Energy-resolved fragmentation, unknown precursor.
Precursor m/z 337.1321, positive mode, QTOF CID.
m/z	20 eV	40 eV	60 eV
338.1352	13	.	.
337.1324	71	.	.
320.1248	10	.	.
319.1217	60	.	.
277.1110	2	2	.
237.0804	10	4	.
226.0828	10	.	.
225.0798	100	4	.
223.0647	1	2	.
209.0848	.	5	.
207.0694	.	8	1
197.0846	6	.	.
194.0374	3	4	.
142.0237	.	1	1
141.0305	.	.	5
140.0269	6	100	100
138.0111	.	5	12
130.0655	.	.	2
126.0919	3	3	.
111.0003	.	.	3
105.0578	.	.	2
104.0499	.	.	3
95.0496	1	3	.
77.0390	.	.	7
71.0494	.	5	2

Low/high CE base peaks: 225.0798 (C11H14ClN2O+) / 140.0269 (C7H7ClN+).
ADDUCT	[M+H]+
FRAGMENTS	319.1217 C17H20ClN2O2+; 237.0804 C12H14ClN2O+; 225.0798 C11H14ClN2O+; 140.0269 C7H7ClN+; 138.0111 C7H5ClN+
FORMULA	C17H21ClN2O3
SMILES	CN(CC1(CC(=O)O)CC1)C1CCN(c2ccccc2Cl)C1=O
